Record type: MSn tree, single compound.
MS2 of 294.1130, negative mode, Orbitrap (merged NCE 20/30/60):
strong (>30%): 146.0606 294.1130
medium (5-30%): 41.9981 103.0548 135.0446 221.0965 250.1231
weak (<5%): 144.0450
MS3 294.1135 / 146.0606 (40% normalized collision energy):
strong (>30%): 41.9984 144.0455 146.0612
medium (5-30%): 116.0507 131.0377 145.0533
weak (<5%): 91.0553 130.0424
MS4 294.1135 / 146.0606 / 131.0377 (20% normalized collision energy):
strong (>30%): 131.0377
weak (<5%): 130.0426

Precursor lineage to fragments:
C18H16NO3-, minus C9H8O2 gives C9H8NO-, minus CH3 gives C8H5NO-
Ionization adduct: [M-H]-
Molecular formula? C18H17NO3
Enter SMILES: O=C(O)c1ccc(CCNC(=O)C2Cc3ccccc32)cc1
